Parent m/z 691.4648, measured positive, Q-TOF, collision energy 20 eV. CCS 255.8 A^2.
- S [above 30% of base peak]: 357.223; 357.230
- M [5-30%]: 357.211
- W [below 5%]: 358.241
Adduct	[2M+Na]+
Formula	C18H30N4O2
